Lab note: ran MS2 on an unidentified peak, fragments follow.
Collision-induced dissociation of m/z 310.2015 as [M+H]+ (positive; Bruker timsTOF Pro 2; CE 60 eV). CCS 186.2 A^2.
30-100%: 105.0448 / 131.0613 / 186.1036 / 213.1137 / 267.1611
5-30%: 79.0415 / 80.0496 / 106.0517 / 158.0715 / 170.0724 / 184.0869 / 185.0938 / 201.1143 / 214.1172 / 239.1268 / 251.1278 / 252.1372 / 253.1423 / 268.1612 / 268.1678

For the [M+H]+ case the neutral comes to 310.2015 - 1.0073 = 309.1942 Da.
The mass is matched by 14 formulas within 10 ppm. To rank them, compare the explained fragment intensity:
C18H23N5 -3.6 ppm, 96%
C17H28ClN3 -9.5 ppm, 74%
C10H27N7O2S -1.5 ppm, 60%
C15H24FN5O -7.3 ppm, 58%
Peak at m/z 253.1423: consistent with C15H17N4+ from C18H23N5, impossible for C17H28ClN3.
Fragments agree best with C18H23N5, which has 10 rings plus double bonds and a -3.6 ppm error.
Fragment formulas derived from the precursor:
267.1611 C16H19N4+, loss of C2H5N
213.1137 C12H13N4+, loss of C6H11N
186.1036 C11H12N3+, loss of C7H12N2
131.0613 C8H7N2+, loss of C10H17N3
105.0448 C6H5N2+, loss of C12H19N3
Structural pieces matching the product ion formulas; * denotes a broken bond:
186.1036 *c1cc(CC)nc(-c2ccncc2)n1
105.0448 *c1cc(CC)nc(*)n1
Matched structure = 2-[6-ethyl-2-(pyridin-4-yl)pyrimidin-4-yl]-2,7-diazaspiro[4.4]nonane, C18H23N5, CCc1cc(N2CCC3(CCNC3)C2)nc(-c2ccncc2)n1
